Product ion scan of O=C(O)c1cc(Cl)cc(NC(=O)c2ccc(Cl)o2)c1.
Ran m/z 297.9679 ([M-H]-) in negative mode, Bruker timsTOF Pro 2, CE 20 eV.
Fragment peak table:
+++ [above 30% of base peak] | 218.002 [C11H5ClNO2-]	297.968 [C12H6Cl2NO4-]	195.982 [C8H3ClNO3-]
++ [5-30%] | 151.990 [C7H3ClNO-]	233.996 [C11H5ClNO3-]	253.979 [C11H6Cl2NO2-]	170.001 [C7H5ClNO2-]	261.992 [C12H5ClNO4-]
